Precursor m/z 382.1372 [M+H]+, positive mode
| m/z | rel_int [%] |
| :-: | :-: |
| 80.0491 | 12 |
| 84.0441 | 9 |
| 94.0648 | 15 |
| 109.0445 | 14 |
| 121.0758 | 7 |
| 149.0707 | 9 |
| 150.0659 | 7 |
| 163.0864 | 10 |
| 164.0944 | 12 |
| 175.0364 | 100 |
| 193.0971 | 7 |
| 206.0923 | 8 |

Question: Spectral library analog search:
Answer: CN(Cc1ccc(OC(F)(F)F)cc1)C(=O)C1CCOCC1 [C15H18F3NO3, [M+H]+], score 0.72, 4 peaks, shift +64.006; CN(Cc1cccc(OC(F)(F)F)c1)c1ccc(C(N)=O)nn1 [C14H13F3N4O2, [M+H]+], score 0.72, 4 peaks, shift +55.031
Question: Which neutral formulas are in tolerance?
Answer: C18H18F3N3O3 (-0.3 ppm), C23H21ClFNO (+0.9 ppm), C22H21FNO2P (+1.4 ppm), C13H27ClF3N3S2 (+3.2 ppm); 61 CHNOPSFCl formulas within 5 ppm
Question: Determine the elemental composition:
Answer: C18H18F3N3O3
Question: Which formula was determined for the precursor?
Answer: C18H19F3N3O3+
Question: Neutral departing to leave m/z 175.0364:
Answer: C10H13N3O2
Question: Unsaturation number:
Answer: 10
Question: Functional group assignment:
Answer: amide, benzene ring, pyridine, morpholine, trifluoromethyl
Question: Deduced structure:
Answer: O=C(NCc1ccc(OC(F)(F)F)cc1)c1cncc(N2CCOCC2)c1
Question: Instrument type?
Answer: Orbitrap ID-X
Question: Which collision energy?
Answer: 60% (normalized)
